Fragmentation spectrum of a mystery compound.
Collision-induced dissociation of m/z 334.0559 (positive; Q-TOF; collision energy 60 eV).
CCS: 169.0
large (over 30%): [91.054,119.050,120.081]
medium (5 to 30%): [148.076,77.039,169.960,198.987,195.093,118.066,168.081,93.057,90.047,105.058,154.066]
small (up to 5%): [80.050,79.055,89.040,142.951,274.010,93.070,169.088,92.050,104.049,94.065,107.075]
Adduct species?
[M+H]+
Precursor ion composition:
C15H17BrN3O+
Determine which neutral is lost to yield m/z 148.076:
C6H7BrN2
Neutral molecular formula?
C15H16BrN3O
Which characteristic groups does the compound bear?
amide; benzene ring; pyridine; aryl bromide
Can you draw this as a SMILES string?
CNC(=O)c1cccc(CNc2ncc(C)cc2Br)c1
